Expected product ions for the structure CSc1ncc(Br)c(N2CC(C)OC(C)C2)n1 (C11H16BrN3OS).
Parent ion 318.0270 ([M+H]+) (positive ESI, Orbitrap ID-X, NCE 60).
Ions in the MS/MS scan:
74.006;22
79.054;23
80.049;19
81.057;22
81.070;17
108.068;16
146.955;72
158.955;19
171.950;19
180.059;19
202.927;35
211.982;21
219.954;24
232.974;100
243.954;17
259.985;67
